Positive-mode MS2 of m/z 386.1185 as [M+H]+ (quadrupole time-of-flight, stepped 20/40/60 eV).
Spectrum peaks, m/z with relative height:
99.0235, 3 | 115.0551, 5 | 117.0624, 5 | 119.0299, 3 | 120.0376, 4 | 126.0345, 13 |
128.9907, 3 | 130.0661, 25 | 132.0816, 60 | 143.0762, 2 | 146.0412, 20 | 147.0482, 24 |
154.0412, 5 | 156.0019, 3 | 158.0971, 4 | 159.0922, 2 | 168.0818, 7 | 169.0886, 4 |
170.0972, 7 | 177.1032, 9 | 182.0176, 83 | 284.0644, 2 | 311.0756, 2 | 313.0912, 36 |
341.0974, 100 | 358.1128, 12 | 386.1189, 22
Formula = C19H17ClFN5O
Rdbe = 13
Smiles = NC(=O)C1Cc2ccccc2CN1Cc1cn(-c2ccc(F)c(Cl)c2)nn1
